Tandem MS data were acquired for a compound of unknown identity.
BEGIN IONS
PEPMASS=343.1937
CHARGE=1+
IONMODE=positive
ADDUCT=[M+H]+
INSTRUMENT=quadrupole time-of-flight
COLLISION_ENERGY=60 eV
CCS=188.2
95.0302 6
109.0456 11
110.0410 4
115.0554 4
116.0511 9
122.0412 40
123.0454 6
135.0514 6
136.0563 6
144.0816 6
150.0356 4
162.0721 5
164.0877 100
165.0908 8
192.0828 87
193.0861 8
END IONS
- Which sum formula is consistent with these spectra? C19H23FN4O
- Give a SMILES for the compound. C1CCN(c2ccc(C(=O)NC3CCCC3n3ccnc3)cc2F)C1
